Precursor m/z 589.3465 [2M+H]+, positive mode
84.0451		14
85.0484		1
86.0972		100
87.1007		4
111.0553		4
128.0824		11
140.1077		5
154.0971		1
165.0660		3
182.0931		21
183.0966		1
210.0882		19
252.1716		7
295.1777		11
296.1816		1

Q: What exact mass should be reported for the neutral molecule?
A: 294.1692
Q: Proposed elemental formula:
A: C14H22N4O3
Q: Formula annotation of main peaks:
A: 210.0882 C9H12N3O3+, 182.0931 C8H12N3O2+, 128.0824 C5H10N3O+, 86.0972 C5H12N+, 84.0451 C4H6NO+
Q: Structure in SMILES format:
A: CC(C)CN1CC(C(=O)NCC(C)c2ncon2)CC1=O
Q: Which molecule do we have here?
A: 1-(2-methylpropyl)-N-[2-(1,2,4-oxadiazol-3-yl)propyl]-5-oxopyrrolidine-3-carboxamide
Q: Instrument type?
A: Bruker timsTOF Pro 2
Q: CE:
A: 60 eV
Q: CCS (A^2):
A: 241.1
